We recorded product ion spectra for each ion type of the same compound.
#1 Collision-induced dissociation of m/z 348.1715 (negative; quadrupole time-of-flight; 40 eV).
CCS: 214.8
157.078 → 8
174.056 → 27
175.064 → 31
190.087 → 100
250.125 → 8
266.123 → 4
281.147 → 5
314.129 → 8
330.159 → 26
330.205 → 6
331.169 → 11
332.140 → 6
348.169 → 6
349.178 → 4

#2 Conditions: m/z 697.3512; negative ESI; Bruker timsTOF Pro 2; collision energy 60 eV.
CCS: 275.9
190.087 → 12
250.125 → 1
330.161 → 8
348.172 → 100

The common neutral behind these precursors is 349.1788 from 348.1715 as [M-H]-, 349.1792 from 697.3512 as [2M-H]-.
{"formula": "C21H23N3O2", "fragments": "from the [2M-H]- precursor, 348.172 C21H22N3O2-, 330.161 C21H20N3O-, 190.087 C11H12NO2-", "smiles": "c1cn(Cc2cccc(C(=O)Nc3cc(C(C)(C)C)ccc3O)c2)cn1"}
